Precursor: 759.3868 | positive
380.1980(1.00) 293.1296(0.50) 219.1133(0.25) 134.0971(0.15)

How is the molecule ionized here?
[2M+H]+
Elemental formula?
C22H25N3O3
Which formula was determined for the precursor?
C44H51N6O6+
Structure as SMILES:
CC1Cc2ccccc2N1C(=O)CNc1cccc(C(=O)N2CCOCC2)c1
Which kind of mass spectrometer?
Bruker timsTOF Pro 2
Which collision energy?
40 eV
CCS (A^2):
272.3
